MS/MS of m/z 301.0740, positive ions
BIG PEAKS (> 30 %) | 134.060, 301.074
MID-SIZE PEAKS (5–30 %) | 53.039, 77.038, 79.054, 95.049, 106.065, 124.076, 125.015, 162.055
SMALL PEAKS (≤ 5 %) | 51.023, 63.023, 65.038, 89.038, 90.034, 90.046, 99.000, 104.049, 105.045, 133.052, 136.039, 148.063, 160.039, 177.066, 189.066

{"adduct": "[M+H]+", "neutral_mass": "300.0666", "candidate_formulas": "C16H13ClN2O2 (+0.6 ppm), C11H18F2O3S2 (+0.6 ppm), C10H17FO7S (-3.9 ppm), C14H17FO2S2 (+4.4 ppm); 26 CHNOPSFCl formulas within 5 ppm", "formula": "C16H13ClN2O2", "smiles": "Cc1ccc2oc(C(=O)NCc3ccc(Cl)cc3)cc2n1", "instrument": "Orbitrap ID-X, MSn scans merged into one pseudo-MS2", "collision_energy": "stepped or merged NCE 20/40/45/60"}
